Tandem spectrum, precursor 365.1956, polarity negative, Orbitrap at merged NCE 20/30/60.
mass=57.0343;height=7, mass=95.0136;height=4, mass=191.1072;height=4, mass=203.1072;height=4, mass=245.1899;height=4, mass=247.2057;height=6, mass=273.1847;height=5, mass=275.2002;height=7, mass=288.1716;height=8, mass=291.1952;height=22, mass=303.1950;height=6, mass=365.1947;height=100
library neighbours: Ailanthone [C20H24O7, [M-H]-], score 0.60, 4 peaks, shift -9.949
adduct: [M-H]-
candidate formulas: C15H31ClN4O4 (-1.4 ppm), C16H32ClFN4S (+2.3 ppm), C24H30OS (+3.1 ppm), C20H30O6 (-3.7 ppm), C14H28F2N6OS (+4.2 ppm); 18 CHNOPSFCl formulas within 5 ppm
formula: C20H30O6
fragments: 291.1952 C18H27O3-, 288.1716 C18H24O3-, 275.2002 C18H27O2-
smiles: CC1CCC2(C)C(CC(O)C(O)C23CO3)C1(C)CCC1=CC(=O)OC1O
